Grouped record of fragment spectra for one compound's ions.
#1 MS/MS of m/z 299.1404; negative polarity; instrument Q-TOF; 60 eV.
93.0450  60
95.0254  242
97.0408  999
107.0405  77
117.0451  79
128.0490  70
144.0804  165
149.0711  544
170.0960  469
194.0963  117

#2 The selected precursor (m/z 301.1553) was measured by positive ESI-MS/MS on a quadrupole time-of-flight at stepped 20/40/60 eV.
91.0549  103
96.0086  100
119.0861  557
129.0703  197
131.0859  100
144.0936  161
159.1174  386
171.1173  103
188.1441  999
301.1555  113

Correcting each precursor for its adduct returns 300.1477 from 299.1404 as [M-H]-; 300.1480 from 301.1553 as [M+H]+.
Formula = C17H20N2O3
Fragments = from the [M-H]- precursor, 170.0960 C12H12N-, 149.0711 C8H9N2O-, 144.0804 C10H10N-, 97.0408 C4H5N2O-, 95.0254 C4H3N2O-
Smiles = Cc1ccc(C)c(C2CCCN2Cc2nc(C(=O)O)co2)c1
